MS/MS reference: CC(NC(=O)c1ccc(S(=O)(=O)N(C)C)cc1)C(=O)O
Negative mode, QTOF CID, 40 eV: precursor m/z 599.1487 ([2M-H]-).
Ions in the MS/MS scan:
mid-size peaks (5-30%): 141.0005 [C6H5O2S-] 174.0016 227.0853 [C10H15N2O2S-]
big peaks (>30%): 184.0444 [C8H10NO2S-] 255.0806 [C11H15N2O3S-] 299.0701 [C12H15N2O5S-]
